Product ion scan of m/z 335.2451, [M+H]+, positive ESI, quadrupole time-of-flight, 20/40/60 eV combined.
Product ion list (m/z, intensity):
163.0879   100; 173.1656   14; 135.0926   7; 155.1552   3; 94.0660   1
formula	C18H30N4O2
smiles	CC(C)(O)CN1CCN(C(=O)Nc2c(C)cc(C)nc2C)CC1C
